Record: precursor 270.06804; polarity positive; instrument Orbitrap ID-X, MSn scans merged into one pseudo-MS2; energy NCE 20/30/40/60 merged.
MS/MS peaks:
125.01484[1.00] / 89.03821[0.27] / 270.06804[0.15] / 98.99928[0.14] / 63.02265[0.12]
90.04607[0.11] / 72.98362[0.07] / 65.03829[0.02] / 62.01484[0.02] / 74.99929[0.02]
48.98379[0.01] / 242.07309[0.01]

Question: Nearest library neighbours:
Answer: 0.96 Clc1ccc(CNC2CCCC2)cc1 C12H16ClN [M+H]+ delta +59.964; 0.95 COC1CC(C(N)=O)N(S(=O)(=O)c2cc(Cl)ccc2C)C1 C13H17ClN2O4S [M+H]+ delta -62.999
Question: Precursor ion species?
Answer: [M+H]+
Question: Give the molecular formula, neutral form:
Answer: C16H12ClNO
Question: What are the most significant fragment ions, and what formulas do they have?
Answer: 125.01484 C7H6Cl+, 90.04607 C7H6+, 89.03821 C7H5+
Question: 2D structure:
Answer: O=Cc1cn(Cc2ccc(Cl)cc2)c2ccccc12
Question: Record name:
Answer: Oncrasin-1
